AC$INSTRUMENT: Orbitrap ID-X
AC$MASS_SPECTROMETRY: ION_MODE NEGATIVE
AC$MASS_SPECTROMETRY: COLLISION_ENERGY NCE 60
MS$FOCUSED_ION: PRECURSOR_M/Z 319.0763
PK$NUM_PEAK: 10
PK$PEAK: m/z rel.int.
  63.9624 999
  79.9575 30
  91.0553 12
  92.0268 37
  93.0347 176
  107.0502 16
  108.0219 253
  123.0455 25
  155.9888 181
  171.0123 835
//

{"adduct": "[M-H]-", "formula": "C15H16N2O4S", "smiles": "COc1ccc(S(=O)(=O)NNC(=O)c2ccccc2C)cc1", "name": "4-methoxy-N'-(2-methylbenzoyl)benzenesulfonohydrazide"}
